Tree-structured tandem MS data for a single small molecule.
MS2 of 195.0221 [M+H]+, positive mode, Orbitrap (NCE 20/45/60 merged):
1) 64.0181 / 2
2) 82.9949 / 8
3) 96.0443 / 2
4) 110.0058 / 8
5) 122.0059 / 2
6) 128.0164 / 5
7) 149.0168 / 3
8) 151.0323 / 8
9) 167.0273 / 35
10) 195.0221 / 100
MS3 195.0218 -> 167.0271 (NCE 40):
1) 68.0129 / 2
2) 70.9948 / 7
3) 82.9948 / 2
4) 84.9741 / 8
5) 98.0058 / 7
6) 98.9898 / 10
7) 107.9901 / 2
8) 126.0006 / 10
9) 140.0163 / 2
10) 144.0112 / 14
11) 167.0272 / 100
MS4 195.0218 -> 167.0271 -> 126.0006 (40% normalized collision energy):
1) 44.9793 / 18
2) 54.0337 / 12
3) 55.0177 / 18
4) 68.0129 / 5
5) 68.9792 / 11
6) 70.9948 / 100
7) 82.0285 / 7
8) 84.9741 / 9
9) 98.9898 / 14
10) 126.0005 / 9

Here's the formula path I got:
C8H7N2O2S+ -(CO)-> C7H7N2OS+ -(C2H3N)-> C5H4NOS+
{"formula": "C8H6N2O2S", "smiles": "Cc1nsc2ncc(C(=O)O)cc12"}
